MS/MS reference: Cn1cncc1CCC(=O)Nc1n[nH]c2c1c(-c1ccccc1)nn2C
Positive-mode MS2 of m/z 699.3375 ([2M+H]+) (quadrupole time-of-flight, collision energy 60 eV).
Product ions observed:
Dominant, 30-100%: [110.084 [C6H10N2+]	350.172 [C18H20N7O+]]
Intermediate, 5-30%: [109.076 [C6H9N2+]	153.088	136.087 [C7H10N3+]]
Minor, 0-5%: [95.061 [C5H7N2+]	152.083 [C7H10N3O+]	172.087	214.112	154.098 [C7H12N3O+]]
CCS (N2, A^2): 243.7
